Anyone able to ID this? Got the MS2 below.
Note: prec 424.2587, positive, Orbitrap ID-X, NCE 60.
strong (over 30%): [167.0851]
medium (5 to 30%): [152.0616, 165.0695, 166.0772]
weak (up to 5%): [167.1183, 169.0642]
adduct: [M+H]+
neutral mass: 423.2522
precursor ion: C25H34N3O3+
fragments: 167.0851 C13H11+; 166.0772 C13H10+; 165.0695 C13H9+
formula: C25H33N3O3
rdbe: 11
smiles: CCC(C)C(NC(=O)N1CCN(C(c2ccccc2)c2ccccc2)CC1)C(=O)OC
